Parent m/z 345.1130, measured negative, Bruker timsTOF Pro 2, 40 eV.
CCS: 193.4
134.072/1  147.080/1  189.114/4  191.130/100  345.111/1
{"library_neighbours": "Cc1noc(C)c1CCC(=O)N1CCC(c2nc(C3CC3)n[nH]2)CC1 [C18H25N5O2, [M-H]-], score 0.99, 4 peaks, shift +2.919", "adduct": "[M-H]-", "candidate_formulas": "C20H20F2OS (0.0 ppm), C17H19ClN4O2 (+1.8 ppm), C15H23O7P (+6.2 ppm), C10H18N8O4S (+9.0 ppm), C8H20F2N8OS2 (+9.6 ppm); 89 CHNOPSFCl formulas within 10 ppm", "formula": "C17H19ClN4O2", "precursor_ion": "C17H18ClN4O2-", "rdbe": "10", "smiles": "O=C(c1ccc(O)c(Cl)c1)N1CCC(c2n[nH]c(C3CC3)n2)CC1", "name": "2-chloro-4-[4-(5-cyclopropyl-1H-1,2,4-triazol-3-yl)piperidine-1-carbonyl]phenol"}
